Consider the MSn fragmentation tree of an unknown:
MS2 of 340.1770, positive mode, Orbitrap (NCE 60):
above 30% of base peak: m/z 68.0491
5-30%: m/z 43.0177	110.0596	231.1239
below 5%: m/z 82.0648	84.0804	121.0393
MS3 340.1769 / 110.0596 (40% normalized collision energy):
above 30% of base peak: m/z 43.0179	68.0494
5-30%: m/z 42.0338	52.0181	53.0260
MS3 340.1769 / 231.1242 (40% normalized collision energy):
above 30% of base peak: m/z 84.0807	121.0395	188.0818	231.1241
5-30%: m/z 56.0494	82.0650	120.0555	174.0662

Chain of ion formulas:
C18H22N5O2+, minus C12H14N4O gives C6H8NO+
C18H22N5O2+, minus C6H7NO gives C12H15N4O+
Precursor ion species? [M+H]+. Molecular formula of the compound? C18H21N5O2. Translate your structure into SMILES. Cc1noc(C)c1CN1CCCC(c2nc(-c3ccncc3)no2)C1.
